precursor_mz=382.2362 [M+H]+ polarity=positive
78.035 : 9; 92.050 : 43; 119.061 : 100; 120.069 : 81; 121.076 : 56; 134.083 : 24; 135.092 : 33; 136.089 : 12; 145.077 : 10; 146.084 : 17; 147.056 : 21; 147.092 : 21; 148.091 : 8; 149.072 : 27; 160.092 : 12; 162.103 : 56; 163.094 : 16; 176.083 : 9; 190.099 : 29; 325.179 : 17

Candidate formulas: C20H27N7O (+3.2 ppm), C18H37FNO2PS (+5.9 ppm), C17H33F2N3O2S (+7.3 ppm); 38 CHNOPSFCl formulas within 10 ppm. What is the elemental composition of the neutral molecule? C20H27N7O. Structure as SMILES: c1cc(C(=O)N2CCN(c3nccnc3C)CC2)cc(N2CCN(C)CC2)n1. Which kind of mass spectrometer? Bruker timsTOF Pro 2. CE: 60 eV. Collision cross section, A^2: 203.8.
